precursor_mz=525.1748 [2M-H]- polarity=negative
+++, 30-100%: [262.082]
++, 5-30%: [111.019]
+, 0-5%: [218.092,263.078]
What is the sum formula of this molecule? C12H13N3O4. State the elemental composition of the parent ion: C24H25N6O8-. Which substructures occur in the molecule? carboxylic acid; amide; furan; imidazole. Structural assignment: c1(C)ccc(C(=O)NCCn2cnc(C(=O)O)c2)o1. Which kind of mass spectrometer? Bruker timsTOF Pro 2. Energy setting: 20 eV. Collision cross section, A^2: 222.2.
